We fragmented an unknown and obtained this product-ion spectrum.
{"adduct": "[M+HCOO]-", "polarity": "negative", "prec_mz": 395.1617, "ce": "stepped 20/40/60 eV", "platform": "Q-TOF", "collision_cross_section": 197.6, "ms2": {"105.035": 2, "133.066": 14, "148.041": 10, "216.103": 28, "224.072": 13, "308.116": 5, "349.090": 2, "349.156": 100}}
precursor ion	C22H23N2O5-
formula	C21H22N2O3
groups	amide; benzene ring
smiles	Cc1ccc2c(c1)N(C(=O)c1cccc(C(=O)NC3CC3)c1)CC(C)O2
